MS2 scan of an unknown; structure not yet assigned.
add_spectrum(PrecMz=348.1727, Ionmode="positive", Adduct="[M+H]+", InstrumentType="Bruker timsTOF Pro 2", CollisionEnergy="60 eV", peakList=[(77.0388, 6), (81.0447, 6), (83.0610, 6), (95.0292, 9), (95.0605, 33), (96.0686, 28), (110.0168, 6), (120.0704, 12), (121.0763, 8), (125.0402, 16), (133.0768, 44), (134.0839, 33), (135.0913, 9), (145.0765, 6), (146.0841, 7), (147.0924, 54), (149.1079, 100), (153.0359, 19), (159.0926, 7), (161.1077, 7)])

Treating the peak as [M+H]+ leaves a neutral of 348.1727 - 1.0073 = 347.1654 Da.
Candidates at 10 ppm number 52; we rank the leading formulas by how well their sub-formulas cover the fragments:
C18H22FN3O3 +2.6 ppm, 100%
C18H25N3O2S -3.8 ppm, 100%
C11H19F2N9O2 +7.0 ppm, 100%
Fragment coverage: C18H22FN3O3 equals C18H25N3O2S. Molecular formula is C18H22FN3O3 (+2.6 ppm, RDBE 9).
Fragment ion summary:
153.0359 C8H6FO2+, loss of C10H17N3O
149.1079 C9H13N2+, loss of C9H10FNO3
135.0913 C8H11N2+, loss of C10H12FNO3
134.0839 C8H10N2+, loss of C10H13FNO3
125.0402 C7H6FO+, loss of C11H17N3O2
121.0763 C7H9N2+, loss of C11H14FNO3
96.0686 C5H8N2+, loss of C13H15FNO3
95.0605 C5H7N2+, loss of C13H16FNO3
95.0292 C6H4F+, loss of C12H19N3O3
The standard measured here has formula C18H22FN3O3 and structure COc1cc(C(=O)NC(c2nccn2C)C2CCOCC2)ccc1F.
